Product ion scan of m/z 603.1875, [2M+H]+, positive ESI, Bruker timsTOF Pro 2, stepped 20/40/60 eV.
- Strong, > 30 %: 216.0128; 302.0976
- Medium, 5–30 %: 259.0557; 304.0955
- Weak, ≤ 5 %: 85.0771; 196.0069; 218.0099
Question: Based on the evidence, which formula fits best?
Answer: C12H16FN3O3S
Question: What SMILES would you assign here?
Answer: CNS(=O)(=O)c1cc(C(=O)N2CCNCC2)ccc1F
